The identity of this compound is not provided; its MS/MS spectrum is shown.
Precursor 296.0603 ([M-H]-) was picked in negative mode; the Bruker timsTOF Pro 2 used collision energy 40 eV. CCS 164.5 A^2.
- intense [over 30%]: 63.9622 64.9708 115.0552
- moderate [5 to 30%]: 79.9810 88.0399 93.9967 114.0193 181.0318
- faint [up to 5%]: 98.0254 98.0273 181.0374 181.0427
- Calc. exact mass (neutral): 297.0671
- Elemental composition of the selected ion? C13H14NO5S-
- m/z 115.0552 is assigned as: C9H7-
- Elemental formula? C13H15NO5S
- Structural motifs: carboxylic acid, alcohol, sulfonamide, benzene ring
- What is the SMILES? O=C(O)C1(O)CN(S(=O)(=O)C2Cc3ccccc3C2)C1
